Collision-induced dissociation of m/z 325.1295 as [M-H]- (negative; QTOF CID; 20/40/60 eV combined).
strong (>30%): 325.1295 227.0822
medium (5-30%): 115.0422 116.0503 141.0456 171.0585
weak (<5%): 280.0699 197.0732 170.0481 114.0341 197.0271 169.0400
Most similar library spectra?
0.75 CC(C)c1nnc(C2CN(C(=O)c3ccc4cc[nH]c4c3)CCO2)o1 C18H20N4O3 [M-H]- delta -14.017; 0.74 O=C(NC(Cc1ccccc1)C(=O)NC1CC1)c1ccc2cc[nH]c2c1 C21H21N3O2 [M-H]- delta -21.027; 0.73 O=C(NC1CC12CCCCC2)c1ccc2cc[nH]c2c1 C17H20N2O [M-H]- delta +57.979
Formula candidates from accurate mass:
C10H23FN6OS2 (+2.7 ppm), C11H23ClN4O5 (+3.3 ppm), C17H18N4O3 (-3.4 ppm), C14H25ClF2N2S (-8.4 ppm); 47 CHNOPSFCl formulas within 10 ppm
Which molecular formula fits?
C17H18N4O3
Which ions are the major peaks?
227.0822 C13H11N2O2-; 141.0456 C9H5N2-; 116.0503 C8H6N-
Enter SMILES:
Cn1cc(OC2COCC2NC(=O)c2ccc3[nH]ccc3c2)cn1
